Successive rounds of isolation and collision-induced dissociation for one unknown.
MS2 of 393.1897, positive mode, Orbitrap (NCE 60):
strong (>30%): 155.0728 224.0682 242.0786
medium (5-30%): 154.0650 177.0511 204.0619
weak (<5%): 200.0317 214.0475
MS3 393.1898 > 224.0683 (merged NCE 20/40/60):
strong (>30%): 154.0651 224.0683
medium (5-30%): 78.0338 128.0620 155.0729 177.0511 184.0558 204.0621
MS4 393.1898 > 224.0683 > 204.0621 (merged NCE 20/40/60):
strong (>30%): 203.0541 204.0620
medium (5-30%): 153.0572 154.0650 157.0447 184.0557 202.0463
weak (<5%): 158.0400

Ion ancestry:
C20H24F3N4O+ -(C8H15N3O)-> C12H9F3N+ -(FH)-> C12H8F2N+
- Which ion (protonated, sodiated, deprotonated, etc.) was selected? [M+H]+
- Elemental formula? C20H23F3N4O
- Can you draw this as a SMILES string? O=C(c1ccc(C(F)(F)F)cc1N1CCCC1)N1CCC(c2cn[nH]c2)CC1
